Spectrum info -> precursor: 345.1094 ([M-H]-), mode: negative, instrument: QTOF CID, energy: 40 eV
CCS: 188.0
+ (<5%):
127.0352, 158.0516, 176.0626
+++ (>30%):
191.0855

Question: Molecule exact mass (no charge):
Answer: 346.1163
Question: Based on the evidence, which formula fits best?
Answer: C15H20F2N2O3S
Question: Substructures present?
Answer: amide, sulfonamide, benzene ring, piperidine, aryl fluoride
Question: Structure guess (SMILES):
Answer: CS(=O)(=O)NCC1CCCN(C(=O)Cc2cc(F)ccc2F)C1
Question: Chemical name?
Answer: N-({1-[2-(2,5-difluorophenyl)acetyl]piperidin-3-yl}methyl)methanesulfonamide
